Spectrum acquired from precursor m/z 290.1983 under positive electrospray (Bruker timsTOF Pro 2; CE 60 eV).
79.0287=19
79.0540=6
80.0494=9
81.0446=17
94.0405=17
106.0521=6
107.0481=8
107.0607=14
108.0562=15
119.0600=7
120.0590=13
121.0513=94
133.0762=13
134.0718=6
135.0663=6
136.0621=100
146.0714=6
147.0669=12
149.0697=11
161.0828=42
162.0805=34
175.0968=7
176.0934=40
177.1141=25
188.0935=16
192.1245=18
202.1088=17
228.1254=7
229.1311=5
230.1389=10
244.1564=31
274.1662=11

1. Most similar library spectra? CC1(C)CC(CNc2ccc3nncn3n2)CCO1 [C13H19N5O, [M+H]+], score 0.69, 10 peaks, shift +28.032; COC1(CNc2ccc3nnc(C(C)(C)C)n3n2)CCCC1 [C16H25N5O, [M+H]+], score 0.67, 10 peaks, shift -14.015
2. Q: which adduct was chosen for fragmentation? [M+H]+
3. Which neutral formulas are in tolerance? C12H24FN5O2 (-1.3 ppm), C15H23N5O (+2.6 ppm), C15H31NS2 (+4.3 ppm), C12H27N5OS (-9.0 ppm); 8 CHNOPSFCl formulas within 10 ppm
4. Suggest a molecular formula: C15H23N5O
5. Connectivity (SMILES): CC(C)(C)c1nnc2ccc(NC3CCOC3(C)C)nn12
